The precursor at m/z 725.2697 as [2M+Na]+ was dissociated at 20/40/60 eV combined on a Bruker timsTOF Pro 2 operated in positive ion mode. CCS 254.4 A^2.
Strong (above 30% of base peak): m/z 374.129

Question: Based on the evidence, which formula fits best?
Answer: C17H19F2N3O3
